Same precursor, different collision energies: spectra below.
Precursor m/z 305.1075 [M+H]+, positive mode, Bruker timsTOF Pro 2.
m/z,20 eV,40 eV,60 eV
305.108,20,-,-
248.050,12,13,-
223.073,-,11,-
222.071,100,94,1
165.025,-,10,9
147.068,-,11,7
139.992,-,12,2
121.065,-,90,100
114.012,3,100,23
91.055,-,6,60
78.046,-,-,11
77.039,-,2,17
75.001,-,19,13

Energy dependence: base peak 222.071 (C10H12N3OS+) at low CE -> 121.065 (C8H9O+) at high CE.
Which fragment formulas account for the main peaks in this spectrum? 248.050 C11H10N3O2S+; 222.071 C10H12N3OS+; 139.992 C4H2N3OS+; 121.065 C8H9O+; 114.012 C3H4N3S+; 91.055 C7H7+; 78.046 C6H6+; 77.039 C6H5+. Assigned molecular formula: C14H16N4O2S. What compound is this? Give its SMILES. C=CCNC(=O)Nc1nnc(Cc2cccc(OC)c2)s1.
